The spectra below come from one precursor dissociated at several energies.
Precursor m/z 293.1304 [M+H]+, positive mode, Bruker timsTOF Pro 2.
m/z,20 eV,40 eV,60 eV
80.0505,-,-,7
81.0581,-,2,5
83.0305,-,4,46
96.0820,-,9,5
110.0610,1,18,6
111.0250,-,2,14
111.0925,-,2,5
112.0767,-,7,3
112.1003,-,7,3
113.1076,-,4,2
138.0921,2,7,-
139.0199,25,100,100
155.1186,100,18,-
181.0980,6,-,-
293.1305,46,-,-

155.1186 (C8H15N2O+) rules the low-energy spectrum, and 139.0199 (C7H4FO2+) rules the high-energy one.
Give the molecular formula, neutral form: C15H17FN2O3. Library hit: N-[3-(3,5-dimethyl-1,2-oxazol-4-yl)propyl]-2-fluoro-6-hydroxybenzamide. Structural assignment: Cc1noc(C)c1CCCNC(=O)c1c(O)cccc1F.
